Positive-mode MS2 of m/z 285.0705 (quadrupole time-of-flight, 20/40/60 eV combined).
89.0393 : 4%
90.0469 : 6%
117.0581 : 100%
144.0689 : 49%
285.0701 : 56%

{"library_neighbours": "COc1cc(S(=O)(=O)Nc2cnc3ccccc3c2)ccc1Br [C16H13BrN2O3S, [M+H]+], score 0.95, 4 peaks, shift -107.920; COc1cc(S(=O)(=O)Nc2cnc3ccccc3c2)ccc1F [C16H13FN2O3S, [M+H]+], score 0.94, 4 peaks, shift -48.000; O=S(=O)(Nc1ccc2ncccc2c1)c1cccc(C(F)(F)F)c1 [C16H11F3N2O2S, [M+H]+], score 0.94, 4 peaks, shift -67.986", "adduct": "[M+H]+", "candidate_formulas": "C10H7F3N6O (-0.4 ppm), C13H17O3PS (-1.3 ppm), C15H12N2O2S (+4.5 ppm); 48 CHNOPSFCl formulas within 10 ppm", "formula": "C15H12N2O2S", "smiles": "O=S(=O)(Nc1ccc2ncccc2c1)c1ccccc1"}
